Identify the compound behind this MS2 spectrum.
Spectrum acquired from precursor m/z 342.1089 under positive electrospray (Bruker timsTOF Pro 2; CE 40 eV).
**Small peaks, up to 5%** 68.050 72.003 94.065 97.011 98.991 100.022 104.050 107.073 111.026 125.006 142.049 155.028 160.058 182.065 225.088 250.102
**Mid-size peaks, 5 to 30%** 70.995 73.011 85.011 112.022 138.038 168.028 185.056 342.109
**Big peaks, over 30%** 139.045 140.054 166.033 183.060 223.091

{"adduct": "[M+H]+", "neutral_mass": "341.1010", "fragments": "139.045 C7H9NS+, 112.022 C5H6NS+, 68.050 C4H6N+", "formula": "C15H17F2N3O2S", "rdbe": "8", "name": "2-cyclopropyl-N-{2-[5-(difluoromethyl)-1,2-oxazol-3-yl]propan-2-yl}-4-methyl-1,3-thiazole-5-carboxamide", "smiles": "Cc1nc(C2CC2)sc1C(=O)NC(C)(C)c1cc(C(F)F)on1"}
